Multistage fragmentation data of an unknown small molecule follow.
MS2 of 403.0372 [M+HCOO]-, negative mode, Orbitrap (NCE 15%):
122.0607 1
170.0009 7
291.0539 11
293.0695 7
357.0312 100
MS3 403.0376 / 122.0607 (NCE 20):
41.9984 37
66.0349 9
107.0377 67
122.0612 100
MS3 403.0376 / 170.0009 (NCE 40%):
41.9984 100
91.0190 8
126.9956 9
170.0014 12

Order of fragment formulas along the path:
C15H16ClN2O7S-, minus C8H8ClNO6S gives C7H8NO-
C15H16ClN2O7S-, minus C8H11NO5S gives C7H5ClNO2-
{"formula": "C14H15ClN2O5S", "smiles": "NC(=O)C1CCS(=O)(=O)C12CN(C(=O)c1ccc(Cl)c(O)c1)C2"}
